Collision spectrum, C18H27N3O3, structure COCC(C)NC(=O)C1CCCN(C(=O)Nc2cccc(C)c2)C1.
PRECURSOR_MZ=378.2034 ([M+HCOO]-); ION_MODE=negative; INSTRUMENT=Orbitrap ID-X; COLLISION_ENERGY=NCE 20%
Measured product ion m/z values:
Ion m/z	intensity
44.9977	10
199.1445	100
332.1976	31
